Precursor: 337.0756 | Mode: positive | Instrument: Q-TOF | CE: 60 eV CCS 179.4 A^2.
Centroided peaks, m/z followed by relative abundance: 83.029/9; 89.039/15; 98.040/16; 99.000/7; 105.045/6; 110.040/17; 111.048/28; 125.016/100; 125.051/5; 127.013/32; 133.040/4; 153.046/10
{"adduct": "[M+H]+", "formula": "C16H14ClFN2O3", "smiles": "COC(=O)Nc1cc(NC(=O)Cc2ccc(Cl)cc2)ccc1F"}
